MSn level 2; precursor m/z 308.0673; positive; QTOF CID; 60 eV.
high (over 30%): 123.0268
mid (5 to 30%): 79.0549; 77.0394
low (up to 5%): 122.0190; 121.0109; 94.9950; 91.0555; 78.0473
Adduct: [M+H]+
Neutral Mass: 307.0591
Precursor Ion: C14H12F2N3OS+
Fragments: 123.0268 C7H7S+
Formula: C14H11F2N3OS
Rdbe: 10
Groups: thioether, benzene ring, pyridine
Smiles: O=c1n(Cc2ccc(SC(F)F)cc2)nc2ccccn12
Name: 2-({4-[(difluoromethyl)sulfanyl]phenyl}methyl)-2H,3H-[1,2,4]triazolo[4,3-a]pyridin-3-one
